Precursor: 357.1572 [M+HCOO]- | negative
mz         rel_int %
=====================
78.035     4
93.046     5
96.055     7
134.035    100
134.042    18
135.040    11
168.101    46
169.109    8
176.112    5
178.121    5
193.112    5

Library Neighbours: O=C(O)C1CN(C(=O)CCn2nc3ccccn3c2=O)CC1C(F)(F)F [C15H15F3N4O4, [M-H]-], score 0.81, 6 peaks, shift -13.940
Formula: C17H20N4O2
Precursor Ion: C18H21N4O4-
Fragments: 134.035 C6H4N3O-, 96.055 C4H6N3-, 93.046 C5H5N2-, 78.035 C5H4N-
Groups: amide; benzene ring; pyrrolidine; pyrazole
Smiles: Cc1cc(NC(=O)C2CCCN2C(=O)Cc2ccccc2)[nH]n1
Instrument: Bruker timsTOF Pro 2
Collision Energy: 60 eV
Ccs: 187.7
